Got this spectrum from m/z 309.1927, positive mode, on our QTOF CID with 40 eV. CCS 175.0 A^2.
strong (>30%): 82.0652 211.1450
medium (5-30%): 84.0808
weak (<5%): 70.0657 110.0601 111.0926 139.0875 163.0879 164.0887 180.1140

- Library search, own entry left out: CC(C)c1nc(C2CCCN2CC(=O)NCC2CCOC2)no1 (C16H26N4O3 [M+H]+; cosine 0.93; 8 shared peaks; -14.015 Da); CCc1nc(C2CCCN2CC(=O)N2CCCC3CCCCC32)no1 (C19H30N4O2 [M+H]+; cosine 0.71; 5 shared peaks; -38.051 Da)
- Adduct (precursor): [M+H]+
- Formulas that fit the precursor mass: C15H24N4O3 (+1.9 ppm), C13H21FN8 (-6.2 ppm), C15H27ClF2N2 (+7.6 ppm); 15 CHNOPSFCl formulas within 10 ppm
- What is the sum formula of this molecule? C15H24N4O3
- Can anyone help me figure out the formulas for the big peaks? 211.1450 C11H19N2O2+; 180.1140 C9H14N3O+; 110.0601 C6H8NO+; 84.0808 C5H10N+; 82.0652 C5H8N+; 70.0657 C4H8N+
- Lost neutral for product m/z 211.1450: C4H6N2O
- Diagnostic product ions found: 70.0657 = pyrrolinium (proline/pyrrolidine immonium)
- Best-matching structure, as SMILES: CCc1nc(C2CCCN2CC(=O)NCC2CCOC2)no1
- Record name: 2-[2-(5-ethyl-1,2,4-oxadiazol-3-yl)pyrrolidin-1-yl]-N-[(oxolan-3-yl)methyl]acetamide
